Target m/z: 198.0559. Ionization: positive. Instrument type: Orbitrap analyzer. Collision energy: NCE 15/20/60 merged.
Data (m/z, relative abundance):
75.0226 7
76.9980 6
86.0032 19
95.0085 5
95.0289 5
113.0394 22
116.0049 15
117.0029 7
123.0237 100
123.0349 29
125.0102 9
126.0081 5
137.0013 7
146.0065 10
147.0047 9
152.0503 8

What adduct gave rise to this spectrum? [M+H]+. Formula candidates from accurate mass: C7H10F3NS (+0.1 ppm), C6H13Cl2N3 (-0.1 ppm), C9H8FNO3 (-1.0 ppm), C4H9ClFN5O (+3.3 ppm), C12H7NO2 (+4.8 ppm); 6 CHNOPSFCl formulas within 5 ppm. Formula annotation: C9H8FNO3. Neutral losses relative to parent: CH2O2 (formic acid (or H2O + CO)) to 152.0503; C2H5NO2 (glycine) to 123.0237. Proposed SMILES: O=C(O)CNC(=O)c1ccccc1F.
